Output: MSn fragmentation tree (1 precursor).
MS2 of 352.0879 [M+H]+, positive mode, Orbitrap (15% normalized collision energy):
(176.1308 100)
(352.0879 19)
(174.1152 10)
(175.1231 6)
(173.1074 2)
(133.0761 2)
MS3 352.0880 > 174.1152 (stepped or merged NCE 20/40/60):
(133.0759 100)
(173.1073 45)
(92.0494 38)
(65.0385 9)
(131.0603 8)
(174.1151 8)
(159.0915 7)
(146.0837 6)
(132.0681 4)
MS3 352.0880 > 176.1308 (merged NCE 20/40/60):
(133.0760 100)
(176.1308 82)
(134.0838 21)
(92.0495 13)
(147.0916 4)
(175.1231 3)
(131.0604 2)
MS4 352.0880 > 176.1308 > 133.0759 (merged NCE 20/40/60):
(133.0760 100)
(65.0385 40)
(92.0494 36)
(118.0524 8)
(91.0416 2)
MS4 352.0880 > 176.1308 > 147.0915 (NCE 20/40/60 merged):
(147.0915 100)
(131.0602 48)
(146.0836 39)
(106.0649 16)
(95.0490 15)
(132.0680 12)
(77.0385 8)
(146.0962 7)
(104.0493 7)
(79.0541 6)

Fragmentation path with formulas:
C16H19ClN3O2S+ -(C5H5ClNO2S)-> C11H14N2+
C16H19ClN3O2S+ -(C5H3ClNO2S)-> C11H16N2+ -(C3H7)-> C8H9N2+
C16H19ClN3O2S+ -(C5H3ClNO2S)-> C11H16N2+ -(C2H5)-> C9H11N2+
1. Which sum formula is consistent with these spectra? C16H18ClN3O2S
2. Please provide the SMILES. CC1CN(C)c2ccccc2N(S(=O)(=O)c2cncc(Cl)c2)C1
